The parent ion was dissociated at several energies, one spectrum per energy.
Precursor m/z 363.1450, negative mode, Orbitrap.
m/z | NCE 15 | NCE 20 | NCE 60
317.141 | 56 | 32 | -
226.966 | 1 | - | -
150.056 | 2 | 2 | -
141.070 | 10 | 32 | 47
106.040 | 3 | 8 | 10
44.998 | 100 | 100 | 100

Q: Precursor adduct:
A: [M+HCOO]-
Q: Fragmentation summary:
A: 317.141 C19H17N4O-; 141.070 C11H9-; 106.040 C5H4N3-
Q: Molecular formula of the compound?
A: C19H18N4O
Q: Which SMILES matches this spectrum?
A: O=C(Cc1cccc2ccccc12)NCCn1ccn2nccc12
